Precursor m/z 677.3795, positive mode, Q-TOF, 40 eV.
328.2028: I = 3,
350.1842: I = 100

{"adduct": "[2M+Na]+", "formula": "C19H25N3O2", "rdbe": "9"}
